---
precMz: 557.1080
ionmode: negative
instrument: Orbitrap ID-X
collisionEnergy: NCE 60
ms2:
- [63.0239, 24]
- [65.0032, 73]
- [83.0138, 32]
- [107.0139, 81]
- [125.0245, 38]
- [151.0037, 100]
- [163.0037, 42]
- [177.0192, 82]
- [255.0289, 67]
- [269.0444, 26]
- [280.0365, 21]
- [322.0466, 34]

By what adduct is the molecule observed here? [M-H]-
Give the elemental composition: C30H22O11
MS2 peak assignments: 322.0466 C18H10O6-, 269.0444 C15H9O5-, 255.0289 C14H7O5-, 177.0192 C9H5O4-, 163.0037 C8H3O4-, 151.0037 C7H3O4-, 125.0245 C6H5O3-, 107.0139 C6H3O2-
What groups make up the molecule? ketone; phenol; alcohol; benzene ring
SMILES: O=C1c2c(O)cc(O)cc2OC12c1c(cc(O)c3c1OC(c1ccc(O)cc1)C(O)C3)OC2(O)c1ccc(O)cc1
